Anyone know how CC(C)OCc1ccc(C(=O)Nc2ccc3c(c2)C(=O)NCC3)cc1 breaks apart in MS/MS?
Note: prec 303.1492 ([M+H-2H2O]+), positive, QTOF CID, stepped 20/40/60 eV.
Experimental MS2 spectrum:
- intense, 30-100%: 303.1505; 94.0659 [C6H8N+]; 120.0450 [C7H6NO+]
- moderate, 5-30%: 167.0858; 152.0627; 93.0580 [C6H7N+]; 165.0704; 107.0611 [C6H7N2+]; 141.0706; 92.0504 [C6H6N+]
- faint, 0-5%: 115.0550 [C9H7+]; 78.0345; 80.0504
